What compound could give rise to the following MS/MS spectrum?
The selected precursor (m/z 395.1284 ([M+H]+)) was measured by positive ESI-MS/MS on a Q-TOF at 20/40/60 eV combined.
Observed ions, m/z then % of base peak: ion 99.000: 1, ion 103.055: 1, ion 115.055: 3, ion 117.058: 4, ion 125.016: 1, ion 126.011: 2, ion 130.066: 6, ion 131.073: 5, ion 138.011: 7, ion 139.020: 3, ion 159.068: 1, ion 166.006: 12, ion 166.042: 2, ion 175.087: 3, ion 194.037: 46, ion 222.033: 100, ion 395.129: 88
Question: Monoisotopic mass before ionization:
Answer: 394.1197
Question: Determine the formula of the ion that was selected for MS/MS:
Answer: C21H20ClN4O2+
Question: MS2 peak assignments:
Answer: 222.033 C11H9ClNO2+; 194.037 C10H9ClNO+; 166.006 C8H5ClNO+; 138.011 C7H5ClN+; 130.066 C9H8N+
Question: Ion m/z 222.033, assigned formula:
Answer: C11H9ClNO2+
Question: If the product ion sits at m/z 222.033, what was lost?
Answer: C10H11N3
Question: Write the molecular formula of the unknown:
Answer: C21H19ClN4O2
Question: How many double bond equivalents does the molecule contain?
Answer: 14
Question: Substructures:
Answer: amide, lactam, benzene ring, pyrazole, aryl chloride
Question: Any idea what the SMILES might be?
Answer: Cc1cc(NC(=O)c2cc(N3CCCC3=O)ccc2Cl)n(-c2ccccc2)n1
